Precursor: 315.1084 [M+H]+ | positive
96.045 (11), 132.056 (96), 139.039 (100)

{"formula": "C15H14N4O4", "precursor_ion": "C15H15N4O4+", "groups": "amide; pyridine", "smiles": "Cc1cc(=O)c(OCC(=O)NCc2nnc3ccccn23)co1", "instrument": "Orbitrap ID-X", "collision_energy": "60% (normalized)"}
